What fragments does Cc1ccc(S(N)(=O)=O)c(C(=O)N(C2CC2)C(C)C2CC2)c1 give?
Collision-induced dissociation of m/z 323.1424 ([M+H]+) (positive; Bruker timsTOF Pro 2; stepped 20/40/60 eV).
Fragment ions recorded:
198.0229 100 C8H8NO3S+
180.9958 15 C8H5O3S+
151.9935 13 C7H4O2S+
323.1430 12 C16H23N2O3S+
153.0007 9 C7H5O2S+
255.0804 9 C11H15N2O3S+
134.9904 8 C7H3OS+
89.0387 7 C7H5+
117.0340 5 C8H5O+
105.0340 4 C7H5O+
125.0054 2 C6H5OS+
Ion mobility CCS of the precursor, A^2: 176.3
